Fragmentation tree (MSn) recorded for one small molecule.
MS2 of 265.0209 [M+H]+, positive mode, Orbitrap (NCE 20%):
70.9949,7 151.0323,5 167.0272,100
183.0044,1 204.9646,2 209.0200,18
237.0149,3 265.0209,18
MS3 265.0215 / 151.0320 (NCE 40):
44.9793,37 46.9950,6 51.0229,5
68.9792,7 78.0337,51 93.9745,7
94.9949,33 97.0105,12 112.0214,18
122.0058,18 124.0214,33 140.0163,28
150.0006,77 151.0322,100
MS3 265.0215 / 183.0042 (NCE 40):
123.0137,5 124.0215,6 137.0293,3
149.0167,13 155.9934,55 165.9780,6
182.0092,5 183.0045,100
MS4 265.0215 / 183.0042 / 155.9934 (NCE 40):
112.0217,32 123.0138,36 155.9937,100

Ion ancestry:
C10H9N4OS2+, minus C3H2N2OS gives C7H7N2S+
Assigned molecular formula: C10H8N4OS2
What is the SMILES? Cc1csc2c(=O)n(Cc3csnn3)cnc12
